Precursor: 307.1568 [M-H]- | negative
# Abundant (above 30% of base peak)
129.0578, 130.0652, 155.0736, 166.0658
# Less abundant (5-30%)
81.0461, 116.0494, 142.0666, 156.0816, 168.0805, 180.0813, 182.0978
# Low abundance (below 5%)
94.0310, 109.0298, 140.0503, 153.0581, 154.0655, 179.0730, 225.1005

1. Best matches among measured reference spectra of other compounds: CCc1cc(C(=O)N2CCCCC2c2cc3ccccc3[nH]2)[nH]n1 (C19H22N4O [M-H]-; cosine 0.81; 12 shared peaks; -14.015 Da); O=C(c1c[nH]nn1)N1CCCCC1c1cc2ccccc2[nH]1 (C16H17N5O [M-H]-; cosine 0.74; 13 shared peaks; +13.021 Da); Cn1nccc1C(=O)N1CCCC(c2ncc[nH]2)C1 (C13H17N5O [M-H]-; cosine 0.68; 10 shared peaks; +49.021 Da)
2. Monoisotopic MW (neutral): 308.1637
3. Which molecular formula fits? C18H20N4O
4. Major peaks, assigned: 166.0658 C12H8N-, 156.0816 C11H10N-, 155.0736 C11H9N-, 130.0652 C9H8N-, 129.0578 C9H7N-
5. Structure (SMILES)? Cn1nccc1C(=O)N1CCCCC1c1cc2ccccc2[nH]1
6. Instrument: Bruker timsTOF Pro 2
7. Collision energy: 60 eV
8. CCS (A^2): 175.9
